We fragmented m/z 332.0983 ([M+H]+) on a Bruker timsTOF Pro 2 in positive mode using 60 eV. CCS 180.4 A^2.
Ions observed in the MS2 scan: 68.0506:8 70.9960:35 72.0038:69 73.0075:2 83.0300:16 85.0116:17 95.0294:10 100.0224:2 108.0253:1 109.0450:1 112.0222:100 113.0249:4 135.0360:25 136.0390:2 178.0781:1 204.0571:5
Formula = C15H14FN5OS
Smiles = Cc1csc(CNC(=O)c2nc(C)n(-c3ccc(F)cc3)n2)n1
